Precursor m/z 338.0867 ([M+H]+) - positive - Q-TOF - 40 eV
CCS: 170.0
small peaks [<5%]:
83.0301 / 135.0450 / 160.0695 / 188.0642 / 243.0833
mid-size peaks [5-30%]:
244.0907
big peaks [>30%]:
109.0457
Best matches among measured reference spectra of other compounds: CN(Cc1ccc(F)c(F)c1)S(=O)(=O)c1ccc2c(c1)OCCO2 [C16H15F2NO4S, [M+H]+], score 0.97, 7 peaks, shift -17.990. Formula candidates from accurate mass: C16H14ClF2N3O (+0.2 ppm), C15H15NO8 (-1.0 ppm), C16H16FNO4S (+3.0 ppm), C13H14F3NO6 (+6.2 ppm); 83 CHNOPSFCl formulas within 10 ppm. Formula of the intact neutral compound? C16H16FNO4S. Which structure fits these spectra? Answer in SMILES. CN(Cc1ccccc1F)S(=O)(=O)c1ccc2c(c1)OCCO2.
